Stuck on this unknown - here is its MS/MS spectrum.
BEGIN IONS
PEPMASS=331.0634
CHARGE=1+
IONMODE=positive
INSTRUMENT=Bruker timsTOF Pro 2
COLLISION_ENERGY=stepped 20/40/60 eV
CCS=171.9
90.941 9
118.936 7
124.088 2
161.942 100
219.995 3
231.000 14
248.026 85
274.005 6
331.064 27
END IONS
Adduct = [M+H]+
Formula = C12H15ClN4O3S
Name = 1-[1-(4-chloro-3-hydroxy-1,2-thiazole-5-carbonyl)pyrrolidin-3-yl]-3-cyclopropylurea
Smiles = O=C(NC1CC1)NC1CCN(C(=O)c2snc(O)c2Cl)C1
